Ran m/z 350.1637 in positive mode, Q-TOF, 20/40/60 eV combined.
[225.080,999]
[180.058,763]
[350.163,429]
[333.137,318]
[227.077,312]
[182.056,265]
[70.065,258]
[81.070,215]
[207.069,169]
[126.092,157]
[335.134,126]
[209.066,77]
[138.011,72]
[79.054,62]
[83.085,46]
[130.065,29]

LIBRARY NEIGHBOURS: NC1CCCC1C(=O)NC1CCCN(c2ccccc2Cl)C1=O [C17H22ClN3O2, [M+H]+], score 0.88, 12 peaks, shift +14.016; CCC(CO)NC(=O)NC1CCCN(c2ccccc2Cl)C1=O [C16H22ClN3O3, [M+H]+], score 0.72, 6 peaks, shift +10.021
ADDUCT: [M+H]+
FORMULA: C18H24ClN3O2
FRAGMENTS: 333.137 C18H22ClN2O2+, 225.080 C11H14ClN2O+, 180.058 C10H11ClN+, 81.070 C6H9+, 70.065 C4H8N+
RDBE: 8
NAME: 3-amino-N-[1-(2-chlorophenyl)-2-oxopiperidin-3-yl]cyclohexane-1-carboxamide
SMILES: NC1CCCC(C(=O)NC2CCCN(c3ccccc3Cl)C2=O)C1
